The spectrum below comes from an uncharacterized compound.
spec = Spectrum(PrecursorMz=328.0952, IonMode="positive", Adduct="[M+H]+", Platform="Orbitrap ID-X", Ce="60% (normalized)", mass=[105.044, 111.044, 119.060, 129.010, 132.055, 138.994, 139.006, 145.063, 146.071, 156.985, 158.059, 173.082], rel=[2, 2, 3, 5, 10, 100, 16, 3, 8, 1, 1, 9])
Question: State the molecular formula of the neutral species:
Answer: C16H14ClN5O
Question: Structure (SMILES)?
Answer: n1ccnc(-c2cnn(C)c2)c1CNC(=O)c1ccccc1Cl
